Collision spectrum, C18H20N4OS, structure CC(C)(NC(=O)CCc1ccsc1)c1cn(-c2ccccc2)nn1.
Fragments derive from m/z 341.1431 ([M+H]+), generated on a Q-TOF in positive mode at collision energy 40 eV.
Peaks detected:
mz 104.0500 abund 100
mz 143.0734 abund 80
mz 158.0968 abund 65
mz 77.0391 abund 36
mz 157.0890 abund 11
mz 186.1030 abund 7
mz 130.0655 abund 6
mz 117.0579 abund 6
mz 115.0548 abund 6
mz 156.0811 abund 4
mz 142.0663 abund 4
mz 141.0711 abund 3
CCS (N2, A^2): 180.2
